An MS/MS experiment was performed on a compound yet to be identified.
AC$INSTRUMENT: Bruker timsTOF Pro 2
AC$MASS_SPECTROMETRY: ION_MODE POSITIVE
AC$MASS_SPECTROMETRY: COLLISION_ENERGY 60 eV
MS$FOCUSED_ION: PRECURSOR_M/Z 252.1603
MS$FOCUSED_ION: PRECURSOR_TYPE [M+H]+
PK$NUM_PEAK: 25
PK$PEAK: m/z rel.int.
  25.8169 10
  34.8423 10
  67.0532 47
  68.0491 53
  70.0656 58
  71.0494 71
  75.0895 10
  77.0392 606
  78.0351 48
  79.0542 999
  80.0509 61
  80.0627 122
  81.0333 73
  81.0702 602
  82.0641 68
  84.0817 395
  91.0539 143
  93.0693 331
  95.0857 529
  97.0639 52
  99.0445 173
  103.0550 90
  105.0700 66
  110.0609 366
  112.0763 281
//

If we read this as [M+H]+, the neutral should be 252.1603 - 1.0073 = 251.1530 Da.
Elemental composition C14H21NO3 (+3.5 ppm, RDBE 5), picked from 9 formulas within 10 ppm.
Which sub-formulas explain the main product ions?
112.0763 C6H10NO+, loss of C8H12O2
110.0609 C6H8NO+, loss of C8H14O2
99.0445 C5H7O2+, loss of C9H15NO
95.0857 C7H11+, loss of C7H11NO3
93.0693 C7H9+, loss of C7H13NO3
84.0817 C5H10N+, loss of C9H12O3
81.0702 C6H9+, loss of C8H13NO3
79.0542 C6H7+, loss of C8H15NO3
77.0392 C6H5+, loss of C8H17NO3
Annotated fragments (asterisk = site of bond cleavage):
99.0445 *C1CC(C(=O)O)C1
95.0857 *CC1=CCCCC1
93.0693 *CC1=CCCCC1
84.0817 *C1CC(N(*)C)C1
The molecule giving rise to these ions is CN(C(=O)CC1=CCCCC1)C1CC(C(=O)O)C1 (C14H21NO3).
